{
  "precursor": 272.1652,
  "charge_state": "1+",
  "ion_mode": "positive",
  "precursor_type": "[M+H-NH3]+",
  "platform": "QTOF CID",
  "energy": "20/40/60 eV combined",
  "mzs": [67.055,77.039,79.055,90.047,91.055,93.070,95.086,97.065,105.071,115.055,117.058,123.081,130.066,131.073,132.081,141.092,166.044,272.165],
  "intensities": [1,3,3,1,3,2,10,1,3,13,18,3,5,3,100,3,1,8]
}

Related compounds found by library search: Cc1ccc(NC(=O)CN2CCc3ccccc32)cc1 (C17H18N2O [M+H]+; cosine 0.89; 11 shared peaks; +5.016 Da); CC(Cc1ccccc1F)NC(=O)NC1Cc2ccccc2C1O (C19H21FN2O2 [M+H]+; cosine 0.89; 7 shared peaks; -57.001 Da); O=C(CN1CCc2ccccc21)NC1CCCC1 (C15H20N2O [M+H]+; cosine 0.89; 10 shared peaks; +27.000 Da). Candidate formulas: C14H25FN2O3 (-1.6 ppm), C17H24N2O2 (+2.4 ppm), C15H29O3P (-3.3 ppm); 10 CHNOPSFCl formulas within 10 ppm. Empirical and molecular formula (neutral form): C17H24N2O2. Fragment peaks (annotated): 132.081 C9H10N+; 117.058 C8H7N+; 115.055 C9H7+. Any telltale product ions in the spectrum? 91.055 = benzyl/tropylium, 77.039 = phenyl. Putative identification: N-[(1R,2R)-1-amino-2,3-dihydro-1H-inden-2-yl]-3-(oxan-4-yl)propanamide. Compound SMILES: NC1c2ccccc2CC1NC(=O)CCC1CCOCC1.
